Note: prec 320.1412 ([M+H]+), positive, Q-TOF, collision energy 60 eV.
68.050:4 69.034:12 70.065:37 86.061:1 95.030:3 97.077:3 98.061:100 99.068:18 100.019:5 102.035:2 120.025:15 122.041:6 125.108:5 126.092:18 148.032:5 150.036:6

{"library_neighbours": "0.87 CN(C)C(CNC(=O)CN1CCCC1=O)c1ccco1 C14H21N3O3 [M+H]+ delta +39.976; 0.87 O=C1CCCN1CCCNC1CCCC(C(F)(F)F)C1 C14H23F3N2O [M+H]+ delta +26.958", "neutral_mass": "319.1332", "formula": "C16H18FN3O3", "rdbe": "9", "smiles": "N#Cc1ccc(OCC(=O)NCCCN2CCCC2=O)cc1F"}
